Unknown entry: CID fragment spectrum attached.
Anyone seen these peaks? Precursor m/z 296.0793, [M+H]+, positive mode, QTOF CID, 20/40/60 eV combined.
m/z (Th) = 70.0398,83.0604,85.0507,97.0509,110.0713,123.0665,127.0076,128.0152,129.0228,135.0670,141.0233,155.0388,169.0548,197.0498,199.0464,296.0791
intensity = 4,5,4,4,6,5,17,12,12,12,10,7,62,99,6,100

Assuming [M+H]+, subtracting the adduct gives 296.0793 - 1.0073 = 295.0720 Da for the neutral.
Exam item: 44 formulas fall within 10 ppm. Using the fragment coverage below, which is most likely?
C11H10FN5O4 +1.2 ppm, 100%
C9H12F3N5OS +1.9 ppm, 100%
C8H11F2N5O5 -2.7 ppm, 100%
C12H11F2N5S +5.8 ppm, 100%
Fragment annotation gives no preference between C9H12F3N5OS and C11H10FN5O4; C9H12F3N5OS is the formula (+1.9 ppm, RDBE 5).
The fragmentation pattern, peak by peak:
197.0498 C7H9N4OS+, loss of C2H4F3N
169.0548 C6H9N4S+, loss of C3H4F3NO
155.0388 C5H7N4S+, loss of C4H6F3NO
141.0233 C4H5N4S+, loss of C5H8F3NO
129.0228 C3H5N4S+, loss of C6H8F3NO
127.0076 C3H3N4S+, loss of C6H10F3NO
110.0713 C5H8N3+, loss of C4H5F3N2OS
Output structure C=CCn1c(N)nnc1SCC(=O)NCC(F)(F)F, formula C9H12F3N5OS.
